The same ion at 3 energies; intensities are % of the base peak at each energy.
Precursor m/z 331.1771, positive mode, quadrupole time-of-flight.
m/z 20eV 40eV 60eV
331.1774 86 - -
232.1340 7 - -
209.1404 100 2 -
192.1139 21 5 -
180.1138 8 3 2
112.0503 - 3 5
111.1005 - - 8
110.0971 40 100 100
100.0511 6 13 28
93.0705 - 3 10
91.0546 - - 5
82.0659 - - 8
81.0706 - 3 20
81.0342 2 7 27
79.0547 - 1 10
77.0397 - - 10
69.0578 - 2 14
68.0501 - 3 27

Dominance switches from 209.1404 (C10H17N4O+) to 110.0971 (C7H12N+) across the collision energy range.
1. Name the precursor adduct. [M+H]+
2. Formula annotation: C17H22N4O3
3. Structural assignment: Cn1c(C2C(C3CC3)CCN2C(=O)CCc2ccco2)n[nH]c1=O
